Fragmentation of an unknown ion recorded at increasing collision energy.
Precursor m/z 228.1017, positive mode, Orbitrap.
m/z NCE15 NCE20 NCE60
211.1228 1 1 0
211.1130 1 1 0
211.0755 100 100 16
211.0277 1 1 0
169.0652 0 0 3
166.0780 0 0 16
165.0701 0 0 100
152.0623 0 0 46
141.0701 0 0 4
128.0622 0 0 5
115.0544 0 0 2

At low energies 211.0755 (C14H11O2+) dominates the spectrum; 165.0701 (C13H9+) does so at high energies.
ADDUCT	[M+H]+
FRAGMENTS	211.0755 C14H11O2+; 166.0780 C13H10+; 165.0701 C13H9+; 152.0623 C12H8+
FORMULA	C14H13NO2
SMILES	c1(-c2cccc(C(=O)O)c2)ccc(CN)cc1
